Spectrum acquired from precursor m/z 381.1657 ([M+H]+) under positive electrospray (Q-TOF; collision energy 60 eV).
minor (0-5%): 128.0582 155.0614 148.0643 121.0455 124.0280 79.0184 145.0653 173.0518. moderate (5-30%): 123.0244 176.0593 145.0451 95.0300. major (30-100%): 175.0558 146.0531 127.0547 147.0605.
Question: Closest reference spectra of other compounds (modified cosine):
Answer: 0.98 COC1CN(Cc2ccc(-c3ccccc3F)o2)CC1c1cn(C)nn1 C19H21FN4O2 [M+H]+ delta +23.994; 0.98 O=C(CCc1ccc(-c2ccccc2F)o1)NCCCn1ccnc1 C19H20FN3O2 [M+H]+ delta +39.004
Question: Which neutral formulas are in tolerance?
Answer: C15H24F3N4O2P (-1.2 ppm), C12H25FN8OS2 (+2.0 ppm), C13H27F3N2O5S (-2.2 ppm), C19H25FN2O3S (+3.8 ppm); 104 CHNOPSFCl formulas within 10 ppm
Question: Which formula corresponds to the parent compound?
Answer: C19H25FN2O3S
Question: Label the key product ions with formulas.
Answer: 175.0558 C11H8FO+, 147.0605 C10H8F+, 146.0531 C10H7F+, 145.0451 C10H6F+, 127.0547 C10H7+, 95.0300 C6H4F+
Question: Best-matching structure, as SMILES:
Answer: CN(CC1CCCN(Cc2ccc(-c3ccc(F)cc3)o2)C1)S(C)(=O)=O
